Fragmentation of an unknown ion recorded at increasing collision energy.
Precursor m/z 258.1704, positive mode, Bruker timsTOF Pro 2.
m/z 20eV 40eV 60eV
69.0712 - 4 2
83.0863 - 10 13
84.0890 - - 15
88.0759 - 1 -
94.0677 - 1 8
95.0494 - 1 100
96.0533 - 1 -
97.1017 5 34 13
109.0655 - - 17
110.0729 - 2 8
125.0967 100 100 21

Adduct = [M+H]+
Fragments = 125.0967 C8H13O+, 109.0655 C7H9O+, 97.1017 C7H13+, 83.0863 C6H11+
Formula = C13H23NO4
Smiles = COCCC(NC(=O)C1C(C)(C)C1(C)C)C(=O)O
